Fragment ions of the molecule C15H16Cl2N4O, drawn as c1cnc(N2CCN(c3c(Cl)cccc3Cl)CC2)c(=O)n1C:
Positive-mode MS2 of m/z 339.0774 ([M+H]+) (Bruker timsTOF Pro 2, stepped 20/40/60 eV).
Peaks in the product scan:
152.082 (100), 125.071 (21), 339.078 (20), 188.003 (12), 178.098 (11), 117.058 (7), 97.076 (7), 118.065 (6), 153.034 (5), 152.027 (4), 83.060 (4)
CCS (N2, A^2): 174.9
